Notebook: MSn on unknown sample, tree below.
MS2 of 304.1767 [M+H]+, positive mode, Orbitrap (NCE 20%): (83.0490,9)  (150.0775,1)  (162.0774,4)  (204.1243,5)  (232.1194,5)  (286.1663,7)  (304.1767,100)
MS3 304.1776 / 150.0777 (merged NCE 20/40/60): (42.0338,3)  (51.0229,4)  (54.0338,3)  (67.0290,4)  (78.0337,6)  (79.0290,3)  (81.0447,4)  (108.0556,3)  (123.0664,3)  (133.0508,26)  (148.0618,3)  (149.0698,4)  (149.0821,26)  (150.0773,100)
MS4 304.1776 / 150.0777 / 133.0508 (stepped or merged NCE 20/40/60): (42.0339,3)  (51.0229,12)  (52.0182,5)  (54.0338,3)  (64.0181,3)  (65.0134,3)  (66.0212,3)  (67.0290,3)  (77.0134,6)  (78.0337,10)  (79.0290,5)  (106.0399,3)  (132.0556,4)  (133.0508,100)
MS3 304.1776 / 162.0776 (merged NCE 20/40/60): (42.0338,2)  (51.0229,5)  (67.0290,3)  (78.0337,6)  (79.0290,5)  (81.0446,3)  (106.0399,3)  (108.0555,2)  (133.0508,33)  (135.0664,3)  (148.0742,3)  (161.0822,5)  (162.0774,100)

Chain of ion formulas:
C15H22N5O2+, minus C9H14O2 gives C6H8N5+, minus H3N gives C6H5N4+
C15H22N5O2+, minus C8H14O2 gives C7H8N5+
Question: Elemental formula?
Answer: C15H21N5O2
Question: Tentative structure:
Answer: c1nn(C)c2ncnc(N3CC(C)(C)OC4(CCOC4)C3)c12
